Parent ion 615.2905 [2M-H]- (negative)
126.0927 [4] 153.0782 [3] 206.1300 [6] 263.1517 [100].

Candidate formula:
C14H20N4O4
The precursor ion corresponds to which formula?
C28H39N8O8-
Which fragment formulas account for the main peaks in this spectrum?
263.1517 C13H19N4O2-; 206.1300 C11H16N3O-; 126.0927 C7H12NO-
Structure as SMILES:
CNC(=O)Cn1cc(NC(=O)C(C(=O)O)C2CCCC2)cn1
Title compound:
2-cyclopentyl-2-({1-[(methylcarbamoyl)methyl]-1H-pyrazol-4-yl}carbamoyl)acetic acid
Which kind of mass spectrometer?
Bruker timsTOF Pro 2
CE:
40 eV
CCS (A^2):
243.5
